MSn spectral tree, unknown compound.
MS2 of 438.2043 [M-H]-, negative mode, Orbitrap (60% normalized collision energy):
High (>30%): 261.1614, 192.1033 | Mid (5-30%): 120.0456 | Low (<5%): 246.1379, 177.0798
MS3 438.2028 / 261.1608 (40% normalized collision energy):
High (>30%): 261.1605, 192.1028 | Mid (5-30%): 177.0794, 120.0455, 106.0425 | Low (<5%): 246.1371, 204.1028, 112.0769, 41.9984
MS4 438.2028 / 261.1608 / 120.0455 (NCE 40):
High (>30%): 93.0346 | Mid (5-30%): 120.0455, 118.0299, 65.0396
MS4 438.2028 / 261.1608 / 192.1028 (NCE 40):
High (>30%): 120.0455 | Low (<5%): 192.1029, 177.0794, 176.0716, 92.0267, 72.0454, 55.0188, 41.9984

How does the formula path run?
C24H28N3O5-, minus C9H7NO3 gives C15H21N2O2-, minus C8H15NO gives C7H6NO-
C24H28N3O5-, minus C9H7NO3 gives C15H21N2O2-, minus C4H7N gives C11H14NO2-
Q: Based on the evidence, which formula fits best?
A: C24H29N3O5
Q: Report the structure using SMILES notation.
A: COc1cccc(CNC(=O)C2(C)CCCN(C(=O)Nc3ccc4c(c3)OCCO4)C2)c1
Q: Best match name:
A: N1-(2,3-DIHYDRO-1,4-BENZODIOXIN-6-YL)-N3-[(3-METHOXYPHENYL)METHYL]-3-METHYLPIPERIDINE-1,3-DICARBOXAMIDE
